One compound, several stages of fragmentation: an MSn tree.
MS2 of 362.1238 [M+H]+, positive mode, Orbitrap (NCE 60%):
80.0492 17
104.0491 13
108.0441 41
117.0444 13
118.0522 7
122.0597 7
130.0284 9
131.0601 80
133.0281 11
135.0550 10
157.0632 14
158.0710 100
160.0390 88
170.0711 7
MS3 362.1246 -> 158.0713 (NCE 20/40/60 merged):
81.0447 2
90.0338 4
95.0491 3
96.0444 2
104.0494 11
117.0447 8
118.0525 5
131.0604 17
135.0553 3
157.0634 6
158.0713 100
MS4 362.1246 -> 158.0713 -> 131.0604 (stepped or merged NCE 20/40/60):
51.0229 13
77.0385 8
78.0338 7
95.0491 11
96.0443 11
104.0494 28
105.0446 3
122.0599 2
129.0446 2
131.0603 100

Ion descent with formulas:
C19H16N5O3+ -(C10H8N2O3)-> C9H8N3+ -(CHN)-> C8H7N2+
{"formula": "C19H15N5O3", "smiles": "c1ccnc(-n2ccnc2)c1CNC(=O)CN1C(=O)c2ccccc2C1=O"}
